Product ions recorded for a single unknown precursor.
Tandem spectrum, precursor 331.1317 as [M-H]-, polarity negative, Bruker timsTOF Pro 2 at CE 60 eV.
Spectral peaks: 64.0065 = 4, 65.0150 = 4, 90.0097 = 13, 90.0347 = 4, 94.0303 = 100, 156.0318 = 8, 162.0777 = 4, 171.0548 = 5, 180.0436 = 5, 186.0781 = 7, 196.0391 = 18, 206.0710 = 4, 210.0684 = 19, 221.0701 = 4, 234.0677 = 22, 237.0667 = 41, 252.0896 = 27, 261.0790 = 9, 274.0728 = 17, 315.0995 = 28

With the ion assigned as [M-H]-, the free molecule has mass 331.1317 + 1.0073 = 332.1390.
For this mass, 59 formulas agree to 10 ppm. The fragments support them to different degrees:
C10H18ClFN10 +0.4 ppm, 94%
C18H16N6O +1.3 ppm, 100%
C15H17FN6O2 -2.2 ppm, 95%
C16H21N4O2P -3.7 ppm, 92%
The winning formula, C18H16N6O, shows a +1.3 ppm deviation and RDBE 14.
Product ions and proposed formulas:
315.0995 C17H11N6O-, loss of CH4
252.0896 C13H10N5O-, loss of C5H5N
237.0667 C12H7N5O-, loss of C6H8N
162.0777 C7H8N5-, loss of C11H7NO
94.0303 C5H4NO-, loss of C13H11N5
90.0347 C6H4N-, loss of C12H11N5O
Bond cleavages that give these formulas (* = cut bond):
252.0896 *Oc1cccc(Nc2nc(C)nc3c2cnn3C)c1
162.0777 *Nc1nc(C)nc2c1cnn2C
94.0303 *Oc1ccccn1
90.0347 *Nc1cccc(*)c1
Conclusion: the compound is c12cnn(C)c1nc(C)nc2Nc1cccc(Oc2ccccn2)c1, formula C18H16N6O.
